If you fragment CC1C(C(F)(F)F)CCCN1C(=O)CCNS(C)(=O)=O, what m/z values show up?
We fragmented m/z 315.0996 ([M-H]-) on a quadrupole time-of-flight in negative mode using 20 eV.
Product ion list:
93.9971 7 CH4NO2S-
126.0718 27 C7H9FN-
146.0779 4 C7H10F2N-
148.0762 6 C9H10NO-
168.0828 15 C9H11FNO-
188.0888 10 C9H12F2NO-
208.0957 44 C9H13F3NO-
255.0811 7 C11H15N2O3S-
275.0879 19 C11H16FN2O3S-
295.0935 100 C11H17F2N2O3S-
315.1003 76 C11H18F3N2O3S-
CCS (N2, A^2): 164.9
